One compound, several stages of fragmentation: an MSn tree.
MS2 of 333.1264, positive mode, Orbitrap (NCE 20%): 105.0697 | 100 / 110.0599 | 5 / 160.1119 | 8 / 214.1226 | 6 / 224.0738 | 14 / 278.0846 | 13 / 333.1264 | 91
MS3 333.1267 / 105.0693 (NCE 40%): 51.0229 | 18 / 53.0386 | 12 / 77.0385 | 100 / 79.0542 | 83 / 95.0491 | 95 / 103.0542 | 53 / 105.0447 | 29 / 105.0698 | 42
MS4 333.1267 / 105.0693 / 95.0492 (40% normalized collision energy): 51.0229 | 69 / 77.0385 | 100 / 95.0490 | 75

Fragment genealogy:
C17H21N2O3S+, minus C9H12N2O3S gives C8H9+
1. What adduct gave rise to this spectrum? [M+H]+
2. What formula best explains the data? C17H20N2O3S
3. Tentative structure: Cc1cc(OC2CN(S(=O)(=O)CCc3ccccc3)C2)ccn1
4. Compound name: 2-methyl-4-{[1-(2-phenylethanesulfonyl)azetidin-3-yl]oxy}pyridine
